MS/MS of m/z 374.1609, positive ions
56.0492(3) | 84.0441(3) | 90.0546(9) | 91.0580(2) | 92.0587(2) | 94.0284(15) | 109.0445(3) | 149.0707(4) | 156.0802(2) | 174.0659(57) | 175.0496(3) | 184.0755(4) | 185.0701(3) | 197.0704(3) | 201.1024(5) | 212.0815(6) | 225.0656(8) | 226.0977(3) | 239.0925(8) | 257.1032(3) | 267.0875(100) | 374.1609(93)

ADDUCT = [M+H]+
NEUTRAL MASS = 373.1539
CANDIDATE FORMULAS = C21H19N5O2 (-0.7 ppm), C18H23ClF3N3 (+1.0 ppm), C13H21ClFN9O (-1.4 ppm), C14H25F2NO8 (-3.2 ppm); 37 CHNOPSFCl formulas within 5 ppm
FORMULA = C21H19N5O2
SMILES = Cc1ccc2oc(Nc3ncc(C(=O)Nc4ccccc4C)c(C)n3)nc2c1
INSTRUMENT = Orbitrap ID-X
COLLISION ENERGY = stepped or merged NCE 20/45/60
